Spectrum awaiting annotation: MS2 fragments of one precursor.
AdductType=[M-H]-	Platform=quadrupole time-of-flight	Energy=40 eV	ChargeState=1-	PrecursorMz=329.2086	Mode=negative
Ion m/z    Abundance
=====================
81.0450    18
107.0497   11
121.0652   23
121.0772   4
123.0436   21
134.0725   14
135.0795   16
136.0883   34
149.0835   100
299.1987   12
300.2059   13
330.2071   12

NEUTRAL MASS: 330.2168
PRECURSOR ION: C17H25N6O-
FRAGMENTS: 300.2059 C16H24N6-; 149.0835 C7H9N4-; 136.0883 C7H10N3-; 134.0725 C7H8N3-; 81.0450 C4H5N2-
FORMULA: C17H26N6O
RDBE: 8
GROUPS: tertiary amine; pyrazole
SMILES: Cc1n[nH]c(C2CCOC2CN(C)Cc2ccnn2CC2CC2)n1
